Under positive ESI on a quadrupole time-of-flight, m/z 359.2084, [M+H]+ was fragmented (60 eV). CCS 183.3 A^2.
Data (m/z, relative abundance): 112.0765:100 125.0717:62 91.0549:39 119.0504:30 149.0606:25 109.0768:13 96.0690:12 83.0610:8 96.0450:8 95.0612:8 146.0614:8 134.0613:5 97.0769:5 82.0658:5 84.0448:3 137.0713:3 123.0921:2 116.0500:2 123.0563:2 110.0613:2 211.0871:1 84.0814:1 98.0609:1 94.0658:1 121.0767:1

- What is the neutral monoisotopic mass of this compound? 358.2005
- Elemental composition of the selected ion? C19H27N4O3+
- Suggest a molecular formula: C19H26N4O3
- Rings/DBs: 9
- What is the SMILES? COCc1ccccc1C(=O)NCC1OCCN(C)C1c1cncn1C
- Molecule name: 2-(methoxymethyl)-N-{[(2S,3S)-4-methyl-3-(1-methyl-1H-imidazol-5-yl)morpholin-2-yl]methyl}benzamide
